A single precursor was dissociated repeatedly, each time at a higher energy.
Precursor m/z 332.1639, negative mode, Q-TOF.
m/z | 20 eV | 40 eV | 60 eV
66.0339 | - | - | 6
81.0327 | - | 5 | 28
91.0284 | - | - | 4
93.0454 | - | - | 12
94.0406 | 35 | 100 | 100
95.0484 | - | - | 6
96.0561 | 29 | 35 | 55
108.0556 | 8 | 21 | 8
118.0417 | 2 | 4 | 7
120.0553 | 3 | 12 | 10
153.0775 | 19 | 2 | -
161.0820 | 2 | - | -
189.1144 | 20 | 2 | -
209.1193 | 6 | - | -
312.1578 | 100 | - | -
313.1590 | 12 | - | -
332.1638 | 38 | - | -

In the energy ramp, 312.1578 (C15H18N7O-) starts as the base peak and 94.0406 (C4H4N3-) ends as it.
1. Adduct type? [M-H]-
2. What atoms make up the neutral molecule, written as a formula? C15H20FN7O
3. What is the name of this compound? 3-{[(2S,4S)-4-fluoro-1-(pyridazin-3-yl)pyrrolidin-2-yl]methyl}-3-methyl-1-(1-methyl-1H-pyrazol-5-yl)urea
4. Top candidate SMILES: CN(CC1CC(F)CN1c1cccnn1)C(=O)Nc1ccnn1C
